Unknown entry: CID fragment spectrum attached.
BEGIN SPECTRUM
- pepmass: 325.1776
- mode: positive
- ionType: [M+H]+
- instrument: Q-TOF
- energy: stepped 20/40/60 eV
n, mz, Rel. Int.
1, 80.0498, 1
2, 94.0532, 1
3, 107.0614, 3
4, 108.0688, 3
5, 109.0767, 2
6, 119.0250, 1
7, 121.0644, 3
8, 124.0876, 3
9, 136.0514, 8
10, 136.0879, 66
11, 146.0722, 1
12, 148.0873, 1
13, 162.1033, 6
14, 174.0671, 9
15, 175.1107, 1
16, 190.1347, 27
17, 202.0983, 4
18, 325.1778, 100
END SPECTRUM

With [M+H]+ as the ion type, we get M = 325.1776 - 1.0073 = 324.1703.
Formula: C17H20N6O, +1.4 ppm, RDBE 11 (one of 35 candidates at 10 ppm).
Fragment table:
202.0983 C11H12N3O+, loss of C6H9N3
190.1347 C11H16N3+, loss of C6H5N3O
174.0671 C9H8N3O+, loss of C8H13N3
162.1033 C9H12N3+, loss of C8H9N3O
136.0879 C7H10N3+, loss of C10H11N3O
136.0514 C6H6N3O+, loss of C11H15N3
124.0876 C6H10N3+, loss of C11H11N3O
108.0688 C6H8N2+, loss of C11H13N4O
107.0614 C6H7N2+, loss of C11H14N4O
So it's CCc1cc(N2CCC(n3c(=O)[nH]c4cccnc43)CC2)ncn1, which fits C17H20N6O.
Be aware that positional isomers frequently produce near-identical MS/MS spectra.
